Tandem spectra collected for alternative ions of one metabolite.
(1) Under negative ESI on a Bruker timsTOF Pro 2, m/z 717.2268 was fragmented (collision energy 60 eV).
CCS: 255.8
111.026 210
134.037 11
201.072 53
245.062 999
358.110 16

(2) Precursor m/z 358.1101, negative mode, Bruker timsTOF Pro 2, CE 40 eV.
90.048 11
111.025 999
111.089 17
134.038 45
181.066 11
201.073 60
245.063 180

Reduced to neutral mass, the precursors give 359.1170 from 717.2268 as [2M-H]-; 359.1174 from 358.1101 as [M-H]-.
Candidate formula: C19H18FNO5
Assigned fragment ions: from the [M-H]- precursor, 201.073 C13H10FO-, 111.025 C6H4FO-
Canonical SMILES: O=C(O)C1COCCN1C(=O)c1cccc(COc2cccc(F)c2)c1
